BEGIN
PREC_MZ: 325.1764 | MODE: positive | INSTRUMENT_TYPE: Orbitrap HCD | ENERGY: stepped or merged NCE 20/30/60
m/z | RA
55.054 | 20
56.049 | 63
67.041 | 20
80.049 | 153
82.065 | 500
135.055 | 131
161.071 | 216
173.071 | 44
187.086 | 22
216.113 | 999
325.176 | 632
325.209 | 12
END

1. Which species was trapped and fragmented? [M+H]+
2. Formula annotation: C17H20N6O
3. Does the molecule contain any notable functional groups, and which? tertiary amine, aniline nitrogen, benzene ring, piperazine
4. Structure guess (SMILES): c1ccc2oc(N3CCN(Cc4nnc5n4CCC5)CC3)nc2c1
5. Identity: 2-[4-({5H,6H,7H-pyrrolo[2,1-c][1,2,4]triazol-3-yl}methyl)piperazin-1-yl]-1,3-benzoxazole
